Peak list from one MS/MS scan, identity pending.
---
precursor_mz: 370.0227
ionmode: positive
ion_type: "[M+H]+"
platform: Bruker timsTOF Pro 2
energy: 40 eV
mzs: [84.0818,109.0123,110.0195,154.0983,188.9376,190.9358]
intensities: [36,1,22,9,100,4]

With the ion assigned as [M+H]+, the free molecule has mass 370.0227 - 1.0073 = 369.0154.
Allowing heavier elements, C14H16BrN3O2S fits at +2.1 ppm (RDBE 8).
Assign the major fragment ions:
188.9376 C6H6BrS+, loss of C8H11N3O2
154.0983 C7H12N3O+, loss of C7H5BrOS
110.0195 C6H6S+, loss of C8H11BrN3O2
84.0818 C5H10N+, loss of C9H7BrN2O2S; tetrahydropyridinium (piperidine type)
The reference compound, CC(C(=O)N1CCCCC1c1ncon1)c1ccc(Br)s1, has the formula C14H16BrN3O2S.
